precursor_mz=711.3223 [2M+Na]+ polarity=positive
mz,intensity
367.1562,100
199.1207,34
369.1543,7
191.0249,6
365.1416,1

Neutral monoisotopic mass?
344.1671
Identify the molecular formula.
C18H24N4OS
Major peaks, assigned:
367.1562 C18H24N4NaOS+; 199.1207 C11H16N2Na+; 191.0249 C7H8N2NaOS+
Proposed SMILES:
Cc1csc(C(C)NC(=O)NC2CCCN(c3ccccc3)C2)n1
Instrument:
Bruker timsTOF Pro 2
Which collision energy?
40 eV
Collision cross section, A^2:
253.3
